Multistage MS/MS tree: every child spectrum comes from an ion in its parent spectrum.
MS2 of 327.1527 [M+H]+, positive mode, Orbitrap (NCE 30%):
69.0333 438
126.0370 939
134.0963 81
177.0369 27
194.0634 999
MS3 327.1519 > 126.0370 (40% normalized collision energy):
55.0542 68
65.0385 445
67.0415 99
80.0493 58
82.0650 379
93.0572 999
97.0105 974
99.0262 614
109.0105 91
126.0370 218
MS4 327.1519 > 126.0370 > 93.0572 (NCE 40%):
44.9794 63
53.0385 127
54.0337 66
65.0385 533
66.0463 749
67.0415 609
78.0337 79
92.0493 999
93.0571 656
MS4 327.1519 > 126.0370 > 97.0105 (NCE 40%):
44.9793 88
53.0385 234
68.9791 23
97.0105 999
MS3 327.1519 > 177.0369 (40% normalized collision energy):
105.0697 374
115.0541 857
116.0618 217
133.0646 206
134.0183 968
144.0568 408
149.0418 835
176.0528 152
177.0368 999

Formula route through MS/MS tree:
C19H23N2OS+ -(C13H15NO)-> C6H8NS+ -(HS)-> C6H7N+
C19H23N2OS+ -(C13H15NO)-> C6H8NS+ -(CH3N)-> C5H5S+
C19H23N2OS+ -(C9H14N2)-> C10H9OS+
Q: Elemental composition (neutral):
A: C19H22N2OS
Q: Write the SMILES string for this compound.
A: O=C(NCC(c1ccsc1)N1CCc2ccccc2C1)C1CC1
